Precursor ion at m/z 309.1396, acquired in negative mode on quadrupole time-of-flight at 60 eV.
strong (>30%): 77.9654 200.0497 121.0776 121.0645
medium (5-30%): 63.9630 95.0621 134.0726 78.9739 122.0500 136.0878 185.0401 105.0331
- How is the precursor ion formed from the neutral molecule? [M-H]-
- Enter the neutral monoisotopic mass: 310.1463
- Assign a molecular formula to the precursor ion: C14H21N4O2S-
- Fragmentation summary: 200.0497 C7H10N3O2S-, 121.0776 C7H9N2-, 95.0621 C5H7N2-, 77.9654 NO2S-, 63.9630 O2S-
- Formula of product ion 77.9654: NO2S-
- Formula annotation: C14H22N4O2S
- Does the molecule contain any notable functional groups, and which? secondary amine, sulfonamide, pyrrolidine, pyrazole
- Predicted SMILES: Cn1nc(C2CC2)cc1S(=O)(=O)NC1CCNC12CCC2
- What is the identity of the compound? N-{5-azaspiro[3.4]octan-8-yl}-3-cyclopropyl-1-methyl-1H-pyrazole-5-sulfonamide
